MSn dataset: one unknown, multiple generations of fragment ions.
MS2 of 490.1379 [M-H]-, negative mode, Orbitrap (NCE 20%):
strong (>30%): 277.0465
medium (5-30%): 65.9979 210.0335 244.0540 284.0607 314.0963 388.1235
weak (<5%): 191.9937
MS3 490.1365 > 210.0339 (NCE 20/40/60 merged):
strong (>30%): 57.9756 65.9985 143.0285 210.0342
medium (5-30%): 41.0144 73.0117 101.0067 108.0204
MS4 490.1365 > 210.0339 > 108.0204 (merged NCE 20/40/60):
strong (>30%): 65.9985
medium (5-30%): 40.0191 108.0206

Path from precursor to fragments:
C25H24N5O2S2- -(C17H16N2S)-> C8H8N3O2S- -(C4H6OS)-> C4H2N3O-
Question: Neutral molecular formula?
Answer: C25H25N5O2S2
Question: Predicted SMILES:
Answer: CCC(Sc1nc(=O)cc(N)n1CCc1ccccc1)C(=O)Nc1nc(-c2ccccc2)cs1
